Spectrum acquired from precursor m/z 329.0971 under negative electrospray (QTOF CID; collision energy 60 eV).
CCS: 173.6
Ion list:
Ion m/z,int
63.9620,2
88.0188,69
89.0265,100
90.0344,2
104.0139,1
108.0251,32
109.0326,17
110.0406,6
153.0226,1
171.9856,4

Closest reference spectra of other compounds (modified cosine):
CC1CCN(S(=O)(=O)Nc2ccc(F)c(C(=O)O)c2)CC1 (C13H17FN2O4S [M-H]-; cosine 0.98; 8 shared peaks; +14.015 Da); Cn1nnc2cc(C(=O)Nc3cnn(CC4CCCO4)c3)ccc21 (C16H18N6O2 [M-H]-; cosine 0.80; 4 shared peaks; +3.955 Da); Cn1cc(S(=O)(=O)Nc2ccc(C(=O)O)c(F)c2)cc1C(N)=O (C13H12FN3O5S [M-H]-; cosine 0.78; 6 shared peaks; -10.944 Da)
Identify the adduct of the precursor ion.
[M-H]-
Neutral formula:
C14H19FN2O4S
Equivalents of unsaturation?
6
Canonical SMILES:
CN(C1CCCCC1)S(=O)(=O)Nc1ccc(F)c(C(=O)O)c1
